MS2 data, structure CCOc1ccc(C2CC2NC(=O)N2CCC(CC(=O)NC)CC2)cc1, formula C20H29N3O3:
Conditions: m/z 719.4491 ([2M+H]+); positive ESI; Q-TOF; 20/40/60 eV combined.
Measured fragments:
> 30 %: 360.2289 [C20H30N3O3+] / 183.1134 [C9H15N2O2+]
5–30 %: 126.0920 [C7H12NO+] / 161.0967 [C11H13O+] / 135.0808 [C9H11O+] / 140.1075 [C8H14NO+] / 133.0652 [C9H9O+]
≤ 5 %: 200.1400 [C9H18N3O2+]
